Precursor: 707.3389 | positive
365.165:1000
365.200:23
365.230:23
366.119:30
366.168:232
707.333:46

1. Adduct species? [2M+Na]+
2. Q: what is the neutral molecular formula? C20H23FN2O2
3. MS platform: Bruker timsTOF Pro 2
4. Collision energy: stepped 20/40/60 eV
5. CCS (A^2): 263.0
